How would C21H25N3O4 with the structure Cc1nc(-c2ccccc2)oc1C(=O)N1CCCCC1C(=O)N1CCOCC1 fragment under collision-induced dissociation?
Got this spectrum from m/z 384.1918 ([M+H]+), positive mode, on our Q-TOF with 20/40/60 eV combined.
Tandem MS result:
strong (>30%): 130.0657 [C9H8N+] 158.0607 [C10H8NO+] 186.0555 [C11H8NO2+] 269.1288 [C16H17N2O2+] 384.1927 [C21H26N3O4+]
medium (5-30%): 77.0386 [C6H5+] 84.0808 [C5H10N+] 104.0499 [C7H6N+] 105.0339 [C7H5O+] 114.0554 [C5H8NO2+] 160.0761 [C10H10NO+] 225.1236 [C11H17N2O3+] 297.1233 [C17H17N2O3+]
weak (<5%): 70.0287 [C3H4NO+] 153.1022 [C8H13N2O+] 197.1284 [C10H17N2O2+]
